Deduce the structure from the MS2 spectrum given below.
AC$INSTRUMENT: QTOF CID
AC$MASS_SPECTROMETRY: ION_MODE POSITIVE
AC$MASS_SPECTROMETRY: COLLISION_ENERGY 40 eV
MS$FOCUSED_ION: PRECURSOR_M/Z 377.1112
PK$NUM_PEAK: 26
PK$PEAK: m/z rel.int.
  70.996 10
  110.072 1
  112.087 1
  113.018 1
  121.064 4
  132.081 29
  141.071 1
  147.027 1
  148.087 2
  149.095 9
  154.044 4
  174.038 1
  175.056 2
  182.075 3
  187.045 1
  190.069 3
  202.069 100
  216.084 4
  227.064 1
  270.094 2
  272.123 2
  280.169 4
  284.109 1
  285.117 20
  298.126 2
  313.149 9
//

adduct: [M+H]+
formula: C17H20N4O2S2
name: 4-ethyl-3-{[2-(4-ethylphenyl)-1,3-thiazol-4-yl]methanesulfonyl}-5-methyl-4H-1,2,4-triazole
smiles: CCc1ccc(-c2nc(CS(=O)(=O)c3nnc(C)n3CC)cs2)cc1
